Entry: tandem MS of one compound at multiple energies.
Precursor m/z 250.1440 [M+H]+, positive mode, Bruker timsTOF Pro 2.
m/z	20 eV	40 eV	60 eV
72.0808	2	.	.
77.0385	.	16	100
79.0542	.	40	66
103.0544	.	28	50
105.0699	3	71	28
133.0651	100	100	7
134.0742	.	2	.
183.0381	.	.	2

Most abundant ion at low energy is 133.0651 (C9H9O+); at high energy it is 77.0385 (C6H5+).
FRAGMENTS: 133.0651 C9H9O+; 105.0699 C8H9+; 103.0544 C8H7+; 79.0542 C6H7+; 77.0385 C6H5+
FORMULA: C14H19NO3
SMILES: CCc1ccc(C(=O)N(C)C(CC)C(=O)O)cc1
